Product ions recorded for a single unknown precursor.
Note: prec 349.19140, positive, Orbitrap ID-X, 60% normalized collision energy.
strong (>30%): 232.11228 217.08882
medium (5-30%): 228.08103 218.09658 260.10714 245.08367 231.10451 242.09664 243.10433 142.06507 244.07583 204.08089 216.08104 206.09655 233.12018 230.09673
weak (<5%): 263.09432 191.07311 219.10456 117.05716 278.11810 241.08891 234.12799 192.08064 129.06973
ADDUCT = [M+H]+
NEUTRAL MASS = 348.1838
PRECURSOR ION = C22H25N2O2+
FRAGMENTS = 232.11228 C17H14N+, 228.08103 C17H10N+, 217.08882 C16H11N+
FORMULA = C22H24N2O2
RDBE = 12
CLASS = Benzene and substituted derivatives / Styrenes
GROUPS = carboxylic acid; tertiary amine; benzene ring; pyridine; pyrrolidine
NAME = Acrivastine
SMILES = Cc1ccc(C(=CCN2CCCC2)c2cccc(C=CC(=O)O)n2)cc1
